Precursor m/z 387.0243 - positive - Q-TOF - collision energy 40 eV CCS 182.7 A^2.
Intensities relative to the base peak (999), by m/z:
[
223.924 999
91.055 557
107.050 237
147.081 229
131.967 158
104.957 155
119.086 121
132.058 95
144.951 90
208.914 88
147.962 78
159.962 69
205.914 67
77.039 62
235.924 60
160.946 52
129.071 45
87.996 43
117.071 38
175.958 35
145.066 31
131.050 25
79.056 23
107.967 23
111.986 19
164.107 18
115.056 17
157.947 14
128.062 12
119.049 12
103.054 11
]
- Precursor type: [M+H]+
- Which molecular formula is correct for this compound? C15H15ClN2O4S2
- What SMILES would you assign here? NS(=O)(=O)c1sc(Cl)cc1C(=O)N1CC(COc2ccccc2)C1
